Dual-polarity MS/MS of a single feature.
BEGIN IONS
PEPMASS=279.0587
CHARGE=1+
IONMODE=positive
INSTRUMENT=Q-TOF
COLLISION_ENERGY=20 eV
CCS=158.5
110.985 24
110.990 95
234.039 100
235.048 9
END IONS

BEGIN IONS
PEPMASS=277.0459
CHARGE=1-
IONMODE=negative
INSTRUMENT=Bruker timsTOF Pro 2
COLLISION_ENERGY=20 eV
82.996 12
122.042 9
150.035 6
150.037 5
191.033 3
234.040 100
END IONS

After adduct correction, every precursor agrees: 278.0514 from 279.0587 as [M+H]+, 278.0532 from 277.0459 as [M-H]-.
Formula	C13H11FN2O2S
Fragments	from the [M+H]+ precursor, 235.048 C12H10FNOS+, 234.039 C12H9FNOS+, 110.990 C5H3OS+
Smiles	C(N)(=O)C(NC(=O)c1ccsc1)c1ccc(F)cc1
